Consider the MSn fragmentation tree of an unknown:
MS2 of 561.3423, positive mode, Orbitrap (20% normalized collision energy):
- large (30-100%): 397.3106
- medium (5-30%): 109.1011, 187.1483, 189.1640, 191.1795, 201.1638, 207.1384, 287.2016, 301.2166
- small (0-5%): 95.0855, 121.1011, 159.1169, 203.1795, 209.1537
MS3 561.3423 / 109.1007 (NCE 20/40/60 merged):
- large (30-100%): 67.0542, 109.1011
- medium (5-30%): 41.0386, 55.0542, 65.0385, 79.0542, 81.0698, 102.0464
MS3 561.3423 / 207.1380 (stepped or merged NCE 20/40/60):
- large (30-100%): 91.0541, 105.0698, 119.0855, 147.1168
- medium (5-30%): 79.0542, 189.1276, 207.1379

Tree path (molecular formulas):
C32H49O8+, minus C24H36O8 gives C8H13+
C32H49O8+, minus C19H30O6 gives C13H19O2+
{"adduct": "[M+H]+", "formula": "C32H48O8", "np_class": "Terpenoids / Triterpenoids / Dammarane and Protostane triterpenoids", "smiles": "C1(OC(C)=O)CC2C3(C)CCC(OC(=O)CC(=O)O)C(C)(C)C3CCC2(C)C2(C)CCC(C3(C)CCC(=O)O3)C12"}
